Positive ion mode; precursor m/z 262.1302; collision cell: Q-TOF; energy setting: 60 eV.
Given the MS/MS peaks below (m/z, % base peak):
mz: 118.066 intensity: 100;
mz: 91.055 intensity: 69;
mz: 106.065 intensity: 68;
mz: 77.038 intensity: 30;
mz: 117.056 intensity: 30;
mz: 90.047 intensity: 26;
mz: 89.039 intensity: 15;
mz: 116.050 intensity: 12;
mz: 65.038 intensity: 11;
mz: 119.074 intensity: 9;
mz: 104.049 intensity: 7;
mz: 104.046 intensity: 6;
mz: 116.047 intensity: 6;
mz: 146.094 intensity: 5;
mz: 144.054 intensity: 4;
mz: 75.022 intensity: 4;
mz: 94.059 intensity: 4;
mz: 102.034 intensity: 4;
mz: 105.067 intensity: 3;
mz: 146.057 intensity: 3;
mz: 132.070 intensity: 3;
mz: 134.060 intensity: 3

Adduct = [M+H]+
Formula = C12H15N5O2
Name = 2-ethoxy-N-{4-[(1H-1,2,3,4-tetrazol-5-yl)methyl]phenyl}acetamide
Smiles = CCOCC(=O)Nc1ccc(Cc2nnn[nH]2)cc1
